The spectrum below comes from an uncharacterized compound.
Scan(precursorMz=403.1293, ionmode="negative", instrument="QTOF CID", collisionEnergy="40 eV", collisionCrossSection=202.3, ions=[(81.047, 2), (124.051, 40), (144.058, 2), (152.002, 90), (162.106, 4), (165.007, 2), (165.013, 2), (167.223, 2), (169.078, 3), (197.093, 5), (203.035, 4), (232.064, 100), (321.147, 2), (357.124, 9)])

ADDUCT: [M+HCOO]-
FORMULA: C17H19ClN6O
SMILES: N#Cc1cnc(N2CCC(CNC(=O)c3cnn(C)c3)CC2)c(Cl)c1
NAME: N-{[1-(3-chloro-5-cyanopyridin-2-yl)piperidin-4-yl]methyl}-1-methyl-1H-pyrazole-4-carboxamide
